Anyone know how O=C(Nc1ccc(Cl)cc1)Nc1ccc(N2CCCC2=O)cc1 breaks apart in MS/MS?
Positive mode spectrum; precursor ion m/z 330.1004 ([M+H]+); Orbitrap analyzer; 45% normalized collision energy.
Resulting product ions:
203.0814 100 C11H11N2O2+
177.1022 28 C10H13N2O+
128.0259 26 C6H7ClN+
175.0865 19 C10H11N2O+
93.0570 16 C6H7N+
69.0332 5 C4H5O+
88.0754 3
159.0916 2 C10H11N2+
